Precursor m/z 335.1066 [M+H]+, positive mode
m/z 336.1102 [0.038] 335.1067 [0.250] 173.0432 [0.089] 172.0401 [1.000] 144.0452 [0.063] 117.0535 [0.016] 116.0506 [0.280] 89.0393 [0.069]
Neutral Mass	334.0987
Candidate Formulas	C9H18N8O2S2 (-0.3 ppm), C16H18N2O4S (+1.8 ppm), C9H19FN2O10 (-9.1 ppm); 88 CHNOPSFCl formulas within 10 ppm
Formula	C16H18N2O4S
Fragments	172.0401 C10H6NO2+; 144.0452 C9H6NO+; 116.0506 C8H6N+
Smiles	c1ccc2ccc(O)nc2c1C(=O)N1CCS(=O)(=O)CC(C)C1
Instrument	Bruker timsTOF Pro 2
Collision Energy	20/40/60 eV combined
Ccs	168.1
